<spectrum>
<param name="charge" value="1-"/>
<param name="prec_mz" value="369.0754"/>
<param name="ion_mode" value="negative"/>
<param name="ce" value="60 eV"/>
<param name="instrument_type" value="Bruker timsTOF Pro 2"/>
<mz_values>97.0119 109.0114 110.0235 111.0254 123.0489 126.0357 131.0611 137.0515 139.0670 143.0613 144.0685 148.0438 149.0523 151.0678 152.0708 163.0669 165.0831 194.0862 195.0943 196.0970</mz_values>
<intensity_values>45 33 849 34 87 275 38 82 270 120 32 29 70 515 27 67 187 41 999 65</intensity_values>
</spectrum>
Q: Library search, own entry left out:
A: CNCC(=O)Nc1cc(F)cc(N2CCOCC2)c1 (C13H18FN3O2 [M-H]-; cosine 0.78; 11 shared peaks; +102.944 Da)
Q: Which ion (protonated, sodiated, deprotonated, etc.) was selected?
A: [M-H]-
Q: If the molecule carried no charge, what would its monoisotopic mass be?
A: 370.0821
Q: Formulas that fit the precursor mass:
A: C16H19FN2O3S2 (+1.5 ppm), C13H15ClF4N4O2 (+1.9 ppm), C10H19ClF4N4O2S (-7.2 ppm), C15H18ClF3O5 (+8.6 ppm); 161 CHNOPSFCl formulas within 10 ppm
Q: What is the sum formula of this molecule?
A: C16H19FN2O3S2
Q: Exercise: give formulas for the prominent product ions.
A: 195.0943 C10H12FN2O-, 165.0831 C9H10FN2-, 163.0669 C9H8FN2-, 151.0678 C8H8FN2-, 149.0523 C8H6FN2-, 143.0613 C9H7N2-, 139.0670 C7H8FN2-, 137.0515 C7H6FN2-
Q: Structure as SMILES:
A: Cc1cc(S(=O)(=O)Nc2cc(F)cc(N3CCOCC3)c2)c(C)s1
